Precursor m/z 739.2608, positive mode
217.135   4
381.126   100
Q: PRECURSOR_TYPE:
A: [2M+Na]+
Q: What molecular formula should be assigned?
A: C19H22N2O3S
Q: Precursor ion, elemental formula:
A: C38H44N4NaO6S2+
Q: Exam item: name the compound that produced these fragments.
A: 1-{2-[(benzenesulfonyl)methyl]benzoyl}-3-methylpiperazine
Q: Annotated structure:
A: CC1CN(C(=O)c2ccccc2CS(=O)(=O)c2ccccc2)CCN1
Q: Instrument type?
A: Bruker timsTOF Pro 2
Q: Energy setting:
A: 20/40/60 eV combined
Q: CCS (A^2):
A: 266.1
